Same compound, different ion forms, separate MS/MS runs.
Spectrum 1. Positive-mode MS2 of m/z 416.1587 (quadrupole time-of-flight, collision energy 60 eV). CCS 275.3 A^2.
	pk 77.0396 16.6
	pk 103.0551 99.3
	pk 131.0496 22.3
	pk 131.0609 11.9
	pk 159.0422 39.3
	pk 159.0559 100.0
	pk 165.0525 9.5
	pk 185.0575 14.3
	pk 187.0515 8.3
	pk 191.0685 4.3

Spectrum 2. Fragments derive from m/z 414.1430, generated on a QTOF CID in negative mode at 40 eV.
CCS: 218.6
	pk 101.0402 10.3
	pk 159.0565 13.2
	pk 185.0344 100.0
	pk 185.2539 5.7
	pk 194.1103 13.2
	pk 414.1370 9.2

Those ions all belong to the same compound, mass 415.1514 from 416.1587 as [M+H]+, 415.1503 from 414.1430 as [M-H]-.
1. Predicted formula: C22H20F3N3O2
2. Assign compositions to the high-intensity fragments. from the [M-H]- precursor, 159.0565 C9H7N2O-; 101.0402 C8H5-
3. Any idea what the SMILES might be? O=C(Cc1n[nH]c(=O)c2ccccc12)N1CCCC(c2cccc(C(F)(F)F)c2)C1
4. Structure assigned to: 4-(2-oxo-2-{3-[3-(trifluoromethyl)phenyl]piperidin-1-yl}ethyl)-1,2-dihydrophthalazin-1-one
